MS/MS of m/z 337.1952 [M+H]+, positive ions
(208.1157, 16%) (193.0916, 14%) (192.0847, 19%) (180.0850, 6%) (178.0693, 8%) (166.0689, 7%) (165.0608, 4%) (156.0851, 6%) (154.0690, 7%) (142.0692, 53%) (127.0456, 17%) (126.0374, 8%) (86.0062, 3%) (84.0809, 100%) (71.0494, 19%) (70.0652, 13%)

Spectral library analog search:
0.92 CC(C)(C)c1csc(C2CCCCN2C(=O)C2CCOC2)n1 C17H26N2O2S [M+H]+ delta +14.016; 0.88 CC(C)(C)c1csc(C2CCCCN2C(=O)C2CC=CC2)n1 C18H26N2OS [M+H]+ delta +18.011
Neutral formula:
C18H28N2O2S
What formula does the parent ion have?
C18H29N2O2S+
For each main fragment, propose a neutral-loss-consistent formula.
142.0692 C7H12NS+, 84.0809 C5H10N+, 71.0494 C4H7O+
m/z 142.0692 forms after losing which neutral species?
C11H17NO2
Anything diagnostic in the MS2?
84.0809 = tetrahydropyridinium (piperidine type)
2D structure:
CC(C)(C)c1csc(C2CCCCN2C(=O)CC2CCCO2)n1
MS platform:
Bruker timsTOF Pro 2
CE:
60 eV
Collision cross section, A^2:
177.2
